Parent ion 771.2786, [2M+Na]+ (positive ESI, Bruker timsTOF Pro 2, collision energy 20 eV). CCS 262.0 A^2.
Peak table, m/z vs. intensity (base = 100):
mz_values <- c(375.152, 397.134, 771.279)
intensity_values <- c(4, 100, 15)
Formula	C20H20F2N2O3
